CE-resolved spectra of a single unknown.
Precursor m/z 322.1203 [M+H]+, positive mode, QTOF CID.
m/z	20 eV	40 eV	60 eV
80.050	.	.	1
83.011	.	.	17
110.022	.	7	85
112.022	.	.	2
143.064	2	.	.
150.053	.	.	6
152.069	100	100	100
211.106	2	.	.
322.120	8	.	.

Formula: C13H18F3N3OS
Smiles: CN(CCc1nccs1)C(=O)C1CCCN1CC(F)(F)F
